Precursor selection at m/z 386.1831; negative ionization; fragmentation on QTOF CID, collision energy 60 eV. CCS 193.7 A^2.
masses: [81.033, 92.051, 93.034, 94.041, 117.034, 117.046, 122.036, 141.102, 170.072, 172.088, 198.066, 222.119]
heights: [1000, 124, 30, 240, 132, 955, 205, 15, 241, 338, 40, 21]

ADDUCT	[M+HCOO]-
CANDIDATE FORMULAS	C18H31NOS2 (+0.6 ppm), C18H23N5O2 (-0.8 ppm), C11H28N5O5P (+6.1 ppm), C16H22F3N5 (+6.4 ppm); 29 CHNOPSFCl formulas within 10 ppm
FORMULA	C18H23N5O2
PRECURSOR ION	C19H24N5O4-
FRAGMENTS	198.066 C11H8N3O-; 172.088 C10H10N3-; 170.072 C10H8N3-; 122.036 C5H4N3O-; 94.041 C4H4N3-; 93.034 C6H5O-; 92.051 C6H6N-; 81.033 C5H5O-
GROUPS	amide; lactam; benzene ring
SMILES	CC1(C)NC(=O)CCC1NC(=O)CCc1nncn1-c1ccccc1
NAME	N-(2,2-dimethyl-6-oxopiperidin-3-yl)-3-(4-phenyl-4H-1,2,4-triazol-3-yl)propanamide
